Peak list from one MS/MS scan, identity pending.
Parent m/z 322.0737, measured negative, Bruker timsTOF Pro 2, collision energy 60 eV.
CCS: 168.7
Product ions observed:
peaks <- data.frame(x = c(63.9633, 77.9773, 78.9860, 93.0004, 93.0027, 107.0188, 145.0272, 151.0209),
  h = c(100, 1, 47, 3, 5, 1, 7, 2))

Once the [M-H]- adduct is accounted for, M = 322.0737 + 1.0073 = 323.0810 Da.
formula_candidates=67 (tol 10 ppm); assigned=C13H16F3NO3S; error=+2.1 ppm; rdbe=5
Explaining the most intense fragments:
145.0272 C7H4F3-, loss of C6H11NO3S
93.0027 C2H5O2S-, loss of C11H10F3NO
78.9860 CH3O2S-, loss of C12H12F3NO
63.9633 O2S-, loss of C13H15F3NO
Here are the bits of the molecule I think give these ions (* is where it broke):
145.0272 *c1ccc(C(F)(F)F)cc1
93.0027 *S(=O)(=O)CC
Structure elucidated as C(C(C)NC(=O)c1ccc(C(F)(F)F)cc1)S(=O)(=O)CC; its formula is C13H16F3NO3S.
